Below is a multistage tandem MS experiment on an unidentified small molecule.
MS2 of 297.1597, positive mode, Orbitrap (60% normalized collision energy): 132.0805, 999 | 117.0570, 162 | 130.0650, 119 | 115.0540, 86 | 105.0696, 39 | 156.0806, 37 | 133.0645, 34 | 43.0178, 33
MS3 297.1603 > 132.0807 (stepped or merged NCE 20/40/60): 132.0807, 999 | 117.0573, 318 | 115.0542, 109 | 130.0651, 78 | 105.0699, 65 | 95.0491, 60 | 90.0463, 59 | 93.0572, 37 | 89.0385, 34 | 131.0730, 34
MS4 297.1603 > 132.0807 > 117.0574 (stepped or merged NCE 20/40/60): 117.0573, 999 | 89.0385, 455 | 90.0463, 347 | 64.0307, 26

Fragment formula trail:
C18H21N2O2+ -(C9H11NO2)-> C9H10N+ -(CH3)-> C8H7N+
Fragmented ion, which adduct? [M+H]+
Which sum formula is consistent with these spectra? C18H20N2O2
Structure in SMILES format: CC(=O)N1CCC(NCc2cccc(O)c2)c2ccccc21
